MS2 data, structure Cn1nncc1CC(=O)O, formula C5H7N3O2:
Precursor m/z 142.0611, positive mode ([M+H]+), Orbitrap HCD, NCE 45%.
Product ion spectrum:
|| Ion m/z || rel. int. (%) || ion ||
|| 42.034 || 26 ||  ||
|| 58.029 || 15 ||  ||
|| 68.049 || 13 ||  ||
|| 96.055 || 28 || C4H6N3+ ||
|| 97.063 || 100 || C4H7N3+ ||
|| 100.039 || 16 ||  ||
|| 124.050 || 15 || C5H6N3O+ ||
|| 142.061 || 27 || C5H8N3O2+ ||
